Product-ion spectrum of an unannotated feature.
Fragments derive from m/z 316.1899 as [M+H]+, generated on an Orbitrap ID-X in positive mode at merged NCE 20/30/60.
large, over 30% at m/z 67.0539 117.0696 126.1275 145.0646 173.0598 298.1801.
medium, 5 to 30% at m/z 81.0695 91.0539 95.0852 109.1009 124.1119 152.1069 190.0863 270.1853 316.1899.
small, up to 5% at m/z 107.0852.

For [M+H]+ the neutral molecule weighs 316.1899 - 1.0073 = 315.1826.
Filtering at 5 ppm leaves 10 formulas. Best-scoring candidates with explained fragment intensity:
C14H26ClN5O +0.1 ppm, 77%
C13H26N5O2P +0.7 ppm, 77%
C19H25NO3 -2.6 ppm, 100%
C12H25N7OS -4.8 ppm, 88%
Note: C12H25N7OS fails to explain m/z 270.1853, but C19H25NO3 accounts for it as C18H24NO+.
Assigned: C19H25NO3; ppm error -2.6; rings + double bonds 8.
Interpretation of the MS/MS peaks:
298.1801 C19H24NO2+, loss of water (H2O)
173.0598 C11H9O2+, loss of C8H17NO
145.0646 C10H9O+, loss of C9H17NO2
126.1275 C8H16N+, loss of C11H10O3
117.0696 C9H9+, loss of C10H17NO3
Output: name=Mitiglinide; formula=C19H25NO3; smiles=C(=O)(O)C(CC(=O)N1CC2CCCCC2C1)Cc1ccccc1
What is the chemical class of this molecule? Phenylpropanoic acids
